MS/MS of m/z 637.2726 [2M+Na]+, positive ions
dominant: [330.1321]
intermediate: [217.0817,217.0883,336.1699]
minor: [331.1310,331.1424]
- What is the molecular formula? C16H21NO5
- Functional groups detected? carboxylic acid, amide, benzene ring, morpholine
- Candidate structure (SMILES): O1CCN(C(=O)CCOc2cc(C)cc(C)c2)C(C(=O)O)C1
- MS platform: Bruker timsTOF Pro 2
- CE: 20/40/60 eV combined
- Collision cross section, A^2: 237.5
